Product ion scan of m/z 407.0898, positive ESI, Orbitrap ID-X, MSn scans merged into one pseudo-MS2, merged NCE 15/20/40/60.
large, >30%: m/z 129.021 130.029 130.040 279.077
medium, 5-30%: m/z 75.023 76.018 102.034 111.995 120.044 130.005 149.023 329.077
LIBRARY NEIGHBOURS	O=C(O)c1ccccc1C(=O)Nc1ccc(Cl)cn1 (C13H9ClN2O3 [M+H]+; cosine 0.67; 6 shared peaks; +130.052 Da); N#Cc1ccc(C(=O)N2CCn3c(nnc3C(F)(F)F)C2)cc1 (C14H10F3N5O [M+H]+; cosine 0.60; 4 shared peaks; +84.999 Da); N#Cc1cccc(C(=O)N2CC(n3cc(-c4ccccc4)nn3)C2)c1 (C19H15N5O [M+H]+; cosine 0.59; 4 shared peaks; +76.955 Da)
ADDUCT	[M+H]+
FORMULA	C21H15ClN4O3
FRAGMENTS	279.077 C16H11N2O3+; 130.029 C8H4NO+; 129.021 C5H6ClN2+; 120.044 C7H6NO+; 76.018 C5H2N+
SMILES	COc1ccc(NC(=O)c2ccc(C#N)cc2)c(C(=O)Nc2ccc(Cl)cn2)c1
